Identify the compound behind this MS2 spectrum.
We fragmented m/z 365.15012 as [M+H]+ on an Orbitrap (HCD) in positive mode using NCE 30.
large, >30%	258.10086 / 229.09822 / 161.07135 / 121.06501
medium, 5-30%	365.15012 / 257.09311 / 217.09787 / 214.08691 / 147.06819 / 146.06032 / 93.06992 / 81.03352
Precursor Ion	C21H21N2O4+
Fragments	258.10086 C14H14N2O3+; 257.09311 C14H13N2O3+; 229.09822 C13H13N2O2+; 217.09787 C12H13N2O2+; 161.07135 C9H9N2O+; 147.06819 C9H9NO+; 121.06501 C8H9O+; 93.06992 C7H9+
Formula	C21H20N2O4
Groups	amide, benzene ring, furan
Name	N-(2-methyl-4-{[(4-methylphenoxy)acetyl]amino}phenyl)-2-furamide
Smiles	Cc1ccc(OCC(=O)Nc2ccc(NC(=O)c3ccco3)c(C)c2)cc1
